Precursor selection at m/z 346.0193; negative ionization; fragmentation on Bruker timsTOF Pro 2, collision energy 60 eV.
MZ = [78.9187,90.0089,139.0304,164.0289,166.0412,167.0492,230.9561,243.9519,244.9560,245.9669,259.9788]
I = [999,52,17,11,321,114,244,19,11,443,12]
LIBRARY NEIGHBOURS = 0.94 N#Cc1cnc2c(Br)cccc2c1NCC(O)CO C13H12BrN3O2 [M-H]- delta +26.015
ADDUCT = [M-H]-
FORMULA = C15H14BrN3O2
PRECURSOR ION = C15H13BrN3O2-
SMILES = C(Nc1c(C#N)cnc2c(Br)cccc12)C1(O)CCOC1
